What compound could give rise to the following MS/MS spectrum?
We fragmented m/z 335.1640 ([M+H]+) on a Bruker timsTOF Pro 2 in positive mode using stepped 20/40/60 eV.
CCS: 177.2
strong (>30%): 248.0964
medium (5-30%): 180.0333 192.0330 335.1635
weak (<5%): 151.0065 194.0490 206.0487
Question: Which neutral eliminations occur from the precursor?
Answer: C4H9NO (morpholine) to 248.0964
Question: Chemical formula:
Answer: C17H23ClN4O
Question: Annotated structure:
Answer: Cc1nc(N2CCCCC2CN2CCOCC2)c(Cl)cc1C#N
Question: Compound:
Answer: 5-chloro-2-methyl-6-{2-[(morpholin-4-yl)methyl]piperidin-1-yl}pyridine-3-carbonitrile
